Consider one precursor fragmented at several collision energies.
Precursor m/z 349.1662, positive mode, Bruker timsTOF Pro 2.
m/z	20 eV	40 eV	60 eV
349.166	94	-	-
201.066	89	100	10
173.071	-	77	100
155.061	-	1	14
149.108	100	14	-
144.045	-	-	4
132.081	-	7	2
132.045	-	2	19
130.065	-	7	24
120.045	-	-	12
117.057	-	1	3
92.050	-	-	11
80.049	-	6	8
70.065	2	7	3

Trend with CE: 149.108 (C9H13N2+) dominant early, 173.071 (C10H9N2O+) dominant late.
{"adduct": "[M+H]+", "formula": "C20H20N4O2", "smiles": "O=C(CCc1nc2ccccc2c(=O)[nH]1)N1CCCC1c1ccncc1", "name": "2-{3-oxo-3-[2-(pyridin-4-yl)pyrrolidin-1-yl]propyl}-3,4-dihydroquinazolin-4-one"}
